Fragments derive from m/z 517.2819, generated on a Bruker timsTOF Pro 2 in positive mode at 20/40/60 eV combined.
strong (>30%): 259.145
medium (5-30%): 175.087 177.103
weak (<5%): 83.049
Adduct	[2M+H]+
Formula	C15H18N2O2
Precursor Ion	C30H37N4O4+
Fragments	259.145 C15H19N2O2+, 177.103 C10H13N2O+, 175.087 C10H11N2O+, 83.049 C5H7O+
Smiles	CC1CC1C(=O)Nc1ccc(N2CCCC2=O)cc1
Name	2-methyl-N-[4-(2-oxopyrrolidin-1-yl)phenyl]cyclopropane-1-carboxamide
